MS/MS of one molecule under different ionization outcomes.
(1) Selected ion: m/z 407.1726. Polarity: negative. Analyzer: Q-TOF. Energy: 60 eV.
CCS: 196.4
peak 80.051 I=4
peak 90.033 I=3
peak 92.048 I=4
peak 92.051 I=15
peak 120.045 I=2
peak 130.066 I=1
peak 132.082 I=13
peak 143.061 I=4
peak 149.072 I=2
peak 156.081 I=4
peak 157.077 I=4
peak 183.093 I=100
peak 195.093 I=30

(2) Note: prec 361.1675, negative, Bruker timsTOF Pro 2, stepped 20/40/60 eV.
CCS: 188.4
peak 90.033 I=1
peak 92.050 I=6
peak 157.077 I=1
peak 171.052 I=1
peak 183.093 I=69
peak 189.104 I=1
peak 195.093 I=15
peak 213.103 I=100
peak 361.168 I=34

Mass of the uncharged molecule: 362.1744 from 407.1726 as [M+HCOO]-, 362.1748 from 361.1675 as [M-H]-.
Which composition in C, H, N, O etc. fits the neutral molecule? C21H22N4O2
Fragment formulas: from the [M+HCOO]- precursor, 195.093 C13H11N2-; 183.093 C12H11N2-; 157.077 C10H9N2-; 92.051 C6H6N-; 80.051 C5H6N-
Canonical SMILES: Cc1cncc(CNC(=O)C2CCOC2c2cnn(-c3ccccc3)c2)c1
